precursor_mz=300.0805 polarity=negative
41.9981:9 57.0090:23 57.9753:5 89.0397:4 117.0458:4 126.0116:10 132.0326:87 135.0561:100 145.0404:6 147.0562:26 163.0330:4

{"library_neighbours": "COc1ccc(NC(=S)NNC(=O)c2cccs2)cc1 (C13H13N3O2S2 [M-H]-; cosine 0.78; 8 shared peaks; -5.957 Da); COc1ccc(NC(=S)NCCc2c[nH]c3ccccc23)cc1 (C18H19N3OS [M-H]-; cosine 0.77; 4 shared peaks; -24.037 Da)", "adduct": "[M-H]-", "neutral_mass": "301.0885", "candidate_formulas": "C14H17ClFNO3 (-1.1 ppm), C15H15N3O2S (-2.4 ppm), C7H14ClF2N7O2 (+4.1 ppm), C10H18F2NO5P (-4.3 ppm); 22 CHNOPSFCl formulas within 5 ppm", "formula": "C15H15N3O2S", "smiles": "c1ccc(NC(=S)NNC(=O)c2ccccc2)c(OC)c1", "instrument": "Orbitrap ID-X", "collision_energy": "NCE 60%"}
